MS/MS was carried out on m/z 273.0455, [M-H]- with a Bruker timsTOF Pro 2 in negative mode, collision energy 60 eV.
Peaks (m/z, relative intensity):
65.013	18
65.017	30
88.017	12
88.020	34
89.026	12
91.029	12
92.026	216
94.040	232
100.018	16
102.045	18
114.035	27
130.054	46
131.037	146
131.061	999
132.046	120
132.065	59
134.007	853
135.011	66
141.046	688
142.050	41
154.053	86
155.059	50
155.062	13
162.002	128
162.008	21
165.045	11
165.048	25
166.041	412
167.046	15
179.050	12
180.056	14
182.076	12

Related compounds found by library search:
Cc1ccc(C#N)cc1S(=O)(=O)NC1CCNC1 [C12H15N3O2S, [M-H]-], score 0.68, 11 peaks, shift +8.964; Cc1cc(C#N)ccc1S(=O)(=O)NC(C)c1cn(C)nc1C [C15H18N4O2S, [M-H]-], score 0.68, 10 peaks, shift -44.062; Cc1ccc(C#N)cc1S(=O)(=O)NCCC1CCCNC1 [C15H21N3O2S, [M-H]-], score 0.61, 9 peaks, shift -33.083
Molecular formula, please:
C12H10N4O2S
Label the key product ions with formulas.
162.002 C8H4NOS-, 134.007 C7H4NS-, 94.040 C4H4N3-, 92.026 C4H2N3-
Annotated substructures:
nitrile, sulfonamide, benzene ring
SMILES:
c1(NS(=O)(=O)c2ccc(C#N)cc2C)cnccn1
